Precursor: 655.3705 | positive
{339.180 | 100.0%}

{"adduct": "[2M+Na]+", "formula": "C17H24N4O2", "fragments": "339.180 C17H24N4NaO2+", "instrument": "Bruker timsTOF Pro 2", "collision_energy": "60 eV", "ccs": "264.2"}
